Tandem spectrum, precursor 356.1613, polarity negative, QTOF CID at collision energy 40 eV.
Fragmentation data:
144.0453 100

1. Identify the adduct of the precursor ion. [M-H]-
2. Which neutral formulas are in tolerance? C17H25F2N3OS (-0.2 ppm), C19H23N3O4 (-0.8 ppm), C11H25ClFN7O3 (-1.6 ppm), C10H22F3N9S (+4.1 ppm), C16H30ClF2NOS (-5.3 ppm); 55 CHNOPSFCl formulas within 10 ppm
3. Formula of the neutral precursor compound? C19H23N3O4
4. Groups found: amide, alcohol, benzene ring, pyridine, piperidine
5. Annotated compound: 2-{3-hydroxy-1-[2-(1-oxo-1,2-dihydroisoquinolin-2-yl)acetyl]piperidin-3-yl}-N-methylacetamide
6. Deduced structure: CNC(=O)CC1(O)CCCN(C(=O)Cn2ccc3ccccc3c2=O)C1
